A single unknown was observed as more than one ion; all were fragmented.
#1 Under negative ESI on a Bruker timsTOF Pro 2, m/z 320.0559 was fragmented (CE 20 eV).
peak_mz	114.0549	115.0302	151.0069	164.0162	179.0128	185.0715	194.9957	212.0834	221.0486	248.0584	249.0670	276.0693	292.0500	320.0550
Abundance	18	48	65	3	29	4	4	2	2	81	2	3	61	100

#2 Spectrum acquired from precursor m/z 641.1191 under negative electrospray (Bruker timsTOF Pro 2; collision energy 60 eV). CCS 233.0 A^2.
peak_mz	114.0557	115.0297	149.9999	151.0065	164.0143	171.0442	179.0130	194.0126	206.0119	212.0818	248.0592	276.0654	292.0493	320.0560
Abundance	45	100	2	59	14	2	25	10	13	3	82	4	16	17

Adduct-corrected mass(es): 321.0632 from 320.0559 as [M-H]-, 321.0632 from 641.1191 as [2M-H]-.
Q: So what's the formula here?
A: C13H12ClN5O3
Q: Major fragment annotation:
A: from the [M-H]- precursor, 276.0693 C12H11ClN5O-, 248.0584 C13H6N5O-, 179.0128 C7H4ClN4-, 114.0549 C5H8NO2-
Q: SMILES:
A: O=C(O)C1CCN(C(=O)c2ccc(-n3cnnn3)cc2Cl)C1
Q: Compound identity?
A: 1-[2-chloro-4-(1H-1,2,3,4-tetrazol-1-yl)benzoyl]pyrrolidine-3-carboxylic acid
